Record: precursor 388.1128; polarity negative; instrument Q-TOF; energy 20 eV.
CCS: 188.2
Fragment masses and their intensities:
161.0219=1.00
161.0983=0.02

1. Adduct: [M+HCOO]-
2. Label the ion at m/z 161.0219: C7H4F3O-
3. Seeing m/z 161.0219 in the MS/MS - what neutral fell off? C9H13N3O4
4. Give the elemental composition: C15H16F3N3O3
5. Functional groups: urea, benzene ring, trifluoromethyl
6. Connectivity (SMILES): Cc1noc(C)c1NC(=O)NCCOc1ccccc1C(F)(F)F
